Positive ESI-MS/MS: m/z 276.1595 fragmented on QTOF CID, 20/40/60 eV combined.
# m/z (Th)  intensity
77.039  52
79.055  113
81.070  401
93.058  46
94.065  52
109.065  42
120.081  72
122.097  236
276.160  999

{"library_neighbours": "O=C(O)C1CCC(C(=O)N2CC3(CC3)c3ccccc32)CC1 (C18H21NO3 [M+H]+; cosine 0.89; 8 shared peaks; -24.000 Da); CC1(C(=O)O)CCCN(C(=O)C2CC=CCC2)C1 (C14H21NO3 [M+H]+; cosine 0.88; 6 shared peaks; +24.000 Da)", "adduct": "[M+H]+", "neutral_mass": "275.1521", "formula": "C16H21NO3", "precursor_ion": "C16H22NO3+", "fragments": "122.097 C8H12N+; 81.070 C6H9+; 79.055 C6H7+", "diagnostic_ions": "77.039 = phenyl", "smiles": "CCN(C(=O)C1CCC(C(=O)O)CC1)c1ccccc1"}
